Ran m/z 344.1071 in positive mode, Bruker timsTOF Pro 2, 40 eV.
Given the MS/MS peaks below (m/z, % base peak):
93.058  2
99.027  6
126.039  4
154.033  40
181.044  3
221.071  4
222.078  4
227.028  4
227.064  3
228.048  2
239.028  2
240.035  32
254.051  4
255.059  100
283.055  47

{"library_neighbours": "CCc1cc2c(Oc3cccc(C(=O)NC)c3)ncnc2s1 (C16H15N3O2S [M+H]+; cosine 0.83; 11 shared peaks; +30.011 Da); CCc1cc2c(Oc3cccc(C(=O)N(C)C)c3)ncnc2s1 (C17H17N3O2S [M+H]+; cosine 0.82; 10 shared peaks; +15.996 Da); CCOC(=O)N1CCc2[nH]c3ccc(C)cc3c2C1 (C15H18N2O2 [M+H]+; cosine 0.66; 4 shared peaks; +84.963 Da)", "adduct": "[M+H]+", "candidate_formulas": "C14H18FN3O4S (-1.1 ppm), C17H17N3O3S (+2.2 ppm), C16H19ClFNO4 (+3.4 ppm), C14H21N3O3S2 (-7.6 ppm); 78 CHNOPSFCl formulas within 10 ppm", "formula": "C17H17N3O3S", "groups": "amide, alcohol, benzene ring, thiophene, pyrimidine", "smiles": "N(CCO)C(=O)c1cccc(Oc2ncnc3sc(CC)cc23)c1", "name": "3-({6-ethylthieno[2,3-d]pyrimidin-4-yl}oxy)-N-(2-hydroxyethyl)benzamide"}
